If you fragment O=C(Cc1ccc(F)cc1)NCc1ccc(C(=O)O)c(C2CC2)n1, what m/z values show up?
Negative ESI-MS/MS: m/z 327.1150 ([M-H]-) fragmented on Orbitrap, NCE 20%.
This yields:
major | 109.045 [C7H6F-]	173.071 [C10H9N2O-]	283.125 [C17H16FN2O-]
moderate | 327.115 [C18H16FN2O3-]
minor | 41.998 [CNO-]	111.025	147.092 [C9H11N2-]	153.035	263.118 [C17H15N2O-]
